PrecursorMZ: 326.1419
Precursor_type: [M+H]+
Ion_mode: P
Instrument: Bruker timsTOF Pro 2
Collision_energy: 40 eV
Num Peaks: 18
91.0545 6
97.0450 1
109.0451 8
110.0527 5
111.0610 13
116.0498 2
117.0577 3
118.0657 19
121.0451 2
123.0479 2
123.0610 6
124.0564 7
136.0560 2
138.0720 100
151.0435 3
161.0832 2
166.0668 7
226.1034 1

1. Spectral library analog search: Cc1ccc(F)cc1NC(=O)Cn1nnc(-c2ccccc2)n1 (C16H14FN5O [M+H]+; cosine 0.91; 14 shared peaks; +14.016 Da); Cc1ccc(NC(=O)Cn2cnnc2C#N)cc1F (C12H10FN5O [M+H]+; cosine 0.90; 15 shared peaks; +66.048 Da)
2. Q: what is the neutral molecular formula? C17H16FN5O
3. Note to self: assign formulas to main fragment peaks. 166.0668 C9H9FNO+, 138.0720 C8H9FN+, 118.0657 C8H8N+, 111.0610 C7H8F+, 109.0451 C7H6F+
4. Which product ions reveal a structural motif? 109.0451 = fluorobenzyl
5. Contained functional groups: amide; benzene ring; aryl fluoride
6. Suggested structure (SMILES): n1nn(CC(=O)Nc2ccc(C)c(F)c2)nc1-c1ccccc1C
